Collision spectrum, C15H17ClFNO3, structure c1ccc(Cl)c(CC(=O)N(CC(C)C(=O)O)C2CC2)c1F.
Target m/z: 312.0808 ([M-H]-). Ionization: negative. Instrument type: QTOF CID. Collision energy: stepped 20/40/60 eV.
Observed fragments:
73.029 5% C3H5O2-;
142.087 100% C7H12NO2-;
149.101 7%
